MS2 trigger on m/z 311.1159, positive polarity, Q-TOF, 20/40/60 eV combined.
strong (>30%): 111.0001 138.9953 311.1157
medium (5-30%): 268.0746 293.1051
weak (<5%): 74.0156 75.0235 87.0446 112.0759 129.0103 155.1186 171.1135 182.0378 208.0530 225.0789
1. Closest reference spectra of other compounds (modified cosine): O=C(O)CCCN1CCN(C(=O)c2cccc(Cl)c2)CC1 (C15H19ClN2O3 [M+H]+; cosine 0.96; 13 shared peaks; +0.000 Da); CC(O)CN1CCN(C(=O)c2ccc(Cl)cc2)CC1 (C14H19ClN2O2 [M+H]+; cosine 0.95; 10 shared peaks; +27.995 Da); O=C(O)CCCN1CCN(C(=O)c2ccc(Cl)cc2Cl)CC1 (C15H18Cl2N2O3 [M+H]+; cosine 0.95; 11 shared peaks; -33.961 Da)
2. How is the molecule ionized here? [M+H]+
3. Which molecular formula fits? C15H19ClN2O3
4. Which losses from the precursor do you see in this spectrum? H2O (water) to 293.1051
5. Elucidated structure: c1(Cl)ccc(C(=O)N2CCN(CCCC(=O)O)CC2)cc1
